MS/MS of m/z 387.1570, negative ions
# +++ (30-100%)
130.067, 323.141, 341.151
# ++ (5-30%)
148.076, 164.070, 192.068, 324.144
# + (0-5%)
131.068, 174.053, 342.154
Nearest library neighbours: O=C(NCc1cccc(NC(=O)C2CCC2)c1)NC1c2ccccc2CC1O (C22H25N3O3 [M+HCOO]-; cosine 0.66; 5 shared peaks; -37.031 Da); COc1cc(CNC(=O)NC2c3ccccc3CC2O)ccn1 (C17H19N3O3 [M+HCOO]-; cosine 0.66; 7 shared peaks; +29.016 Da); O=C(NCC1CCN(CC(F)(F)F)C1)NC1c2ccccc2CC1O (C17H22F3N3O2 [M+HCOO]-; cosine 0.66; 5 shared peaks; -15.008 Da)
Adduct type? [M+HCOO]-
Mass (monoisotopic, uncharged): 342.1580
Formulas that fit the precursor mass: C16H23FN2O5 (-0.9 ppm), C19H22N2O4 (+2.5 ppm), C17H24F2N2OS (+3.1 ppm), C12H27FN4O2S2 (+8.3 ppm); 56 CHNOPSFCl formulas within 10 ppm
Which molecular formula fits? C19H22N2O4
Proposed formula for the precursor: C20H23N2O6-
functional_groups: alcohol, methoxy, urea, benzene ring
Molecular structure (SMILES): COc1ccc(CNC(=O)NC2c3ccccc3CC2O)cc1OC
Which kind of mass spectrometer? Bruker timsTOF Pro 2
Which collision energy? 20 eV
Collision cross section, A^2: 194.4
